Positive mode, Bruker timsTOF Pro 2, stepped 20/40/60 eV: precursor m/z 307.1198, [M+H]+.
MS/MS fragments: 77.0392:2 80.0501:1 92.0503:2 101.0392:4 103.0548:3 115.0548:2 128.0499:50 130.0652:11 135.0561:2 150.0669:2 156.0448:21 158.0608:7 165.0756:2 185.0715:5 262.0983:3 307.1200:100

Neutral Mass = 306.1117
Precursor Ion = C17H15N4O2+
Fragments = 185.0715 C11H9N2O+; 158.0608 C10H8NO+; 156.0448 C10H6NO+; 130.0652 C9H8N+; 128.0499 C9H6N+
Diagnostic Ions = 77.0392 = phenyl
Formula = C17H14N4O2
Rdbe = 13
Groups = amide, benzene ring, pyridine, pyrimidine
Smiles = O=C(c1cncc2ccccc12)N1CCc2c(nc[nH]c2=O)C1
